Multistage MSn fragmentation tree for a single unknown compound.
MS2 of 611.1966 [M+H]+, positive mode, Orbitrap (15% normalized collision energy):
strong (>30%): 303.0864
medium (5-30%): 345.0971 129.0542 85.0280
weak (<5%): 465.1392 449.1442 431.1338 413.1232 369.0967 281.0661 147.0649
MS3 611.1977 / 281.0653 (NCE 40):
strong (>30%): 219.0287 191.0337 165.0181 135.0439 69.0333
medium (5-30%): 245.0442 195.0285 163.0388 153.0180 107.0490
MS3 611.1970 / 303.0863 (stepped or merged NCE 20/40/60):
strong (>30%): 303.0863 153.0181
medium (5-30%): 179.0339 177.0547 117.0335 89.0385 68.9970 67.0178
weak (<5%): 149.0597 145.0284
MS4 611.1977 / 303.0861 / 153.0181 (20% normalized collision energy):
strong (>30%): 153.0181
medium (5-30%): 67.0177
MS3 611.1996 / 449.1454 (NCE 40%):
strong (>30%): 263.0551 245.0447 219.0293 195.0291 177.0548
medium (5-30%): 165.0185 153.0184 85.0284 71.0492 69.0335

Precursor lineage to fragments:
C28H35O15+, minus C15H22O8 gives C13H13O7+
C28H35O15+, minus C12H20O9 gives C16H15O6+, minus C9H10O2 gives C7H5O4+
C28H35O15+, minus C6H10O5 gives C22H25O10+
Composition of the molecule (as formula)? C28H34O15. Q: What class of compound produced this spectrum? Flavonoid glycosides. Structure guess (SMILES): COc1ccc(C2CC(=O)c3c(O)cc(OC4OC(COC5OC(C)C(O)C(O)C5O)C(O)C(O)C4O)cc3O2)cc1O. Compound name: hesperidin. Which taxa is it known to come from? Citrus reticulata, Citrus deliciosa, Citrus unshiu and others.
